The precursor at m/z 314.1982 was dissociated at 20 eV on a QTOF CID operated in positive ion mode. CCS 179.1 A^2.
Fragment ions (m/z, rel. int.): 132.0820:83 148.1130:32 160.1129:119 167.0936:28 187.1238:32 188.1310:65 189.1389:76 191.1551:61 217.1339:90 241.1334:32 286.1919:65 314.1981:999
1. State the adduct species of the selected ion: [M+H]+
2. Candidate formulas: C17H23N5O (+2.1 ppm), C16H28ClN3O (-3.7 ppm), C12H29FN3O3P (-6.8 ppm); 17 CHNOPSFCl formulas within 10 ppm
3. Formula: C17H23N5O
4. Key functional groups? amide, aniline nitrogen, benzene ring, piperazine
5. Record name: 2-ethyl-1-(1-ethyl-1H-1,2,3-triazole-5-carbonyl)-4-phenylpiperazine
6. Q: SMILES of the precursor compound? C(=O)(c1cnnn1CC)N1CCN(c2ccccc2)CC1CC
